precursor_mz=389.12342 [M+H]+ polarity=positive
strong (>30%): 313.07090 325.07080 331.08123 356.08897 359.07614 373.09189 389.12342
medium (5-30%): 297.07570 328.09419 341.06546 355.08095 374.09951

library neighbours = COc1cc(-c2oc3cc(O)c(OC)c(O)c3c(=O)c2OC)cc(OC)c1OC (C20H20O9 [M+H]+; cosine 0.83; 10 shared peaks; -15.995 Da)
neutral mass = 388.1158
candidate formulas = C20H20O8 (+0.8 ppm), C12H21F5O8 (+1.2 ppm), C12H15F3N10S (+1.9 ppm), C12H24N2O10S (+2.5 ppm), C21H22ClFN2S (-3.8 ppm); 79 CHNOPSFCl formulas within 5 ppm
formula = C20H20O8
fragments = 373.09189 C19H17O8+, 359.07614 C18H15O8+, 356.08897 C19H16O7+, 331.08123 C17H15O7+, 313.07090 C17H13O6+
rdbe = 11
np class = Shikimates and Phenylpropanoids; Flavonoids; Flavonols
smiles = COc1ccc(-c2oc3cc(OC)c(OC)c(O)c3c(=O)c2OC)cc1OC
name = Artemetin
main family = Asteraceae
instrument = Orbitrap ID-X
collision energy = NCE 45%
